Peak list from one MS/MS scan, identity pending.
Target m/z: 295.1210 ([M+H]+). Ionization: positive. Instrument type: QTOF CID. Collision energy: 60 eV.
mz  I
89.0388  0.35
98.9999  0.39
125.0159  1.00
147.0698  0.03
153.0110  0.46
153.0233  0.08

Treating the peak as [M+H]+ leaves a neutral of 295.1210 - 1.0073 = 294.1137 Da.
Taking C15H19ClN2O2 from the 32 candidates at 10 ppm (+0.7 ppm error, RDBE 7).
Candidate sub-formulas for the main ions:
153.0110 C8H6ClO+, loss of C7H14N2O
125.0159 C7H6Cl+, loss of C8H14N2O2; chlorobenzyl
89.0388 C7H5+, loss of C8H15ClN2O2
For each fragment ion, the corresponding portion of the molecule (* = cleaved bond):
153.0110 *C(=O)c1ccc(C)cc1Cl
125.0159 *c1ccc(C)cc1Cl
89.0388 *c1ccc(C)cc1*
What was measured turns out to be Cc1ccc(C(=O)N2CCCC(CC(N)=O)C2)c(Cl)c1, i.e. C15H19ClN2O2.
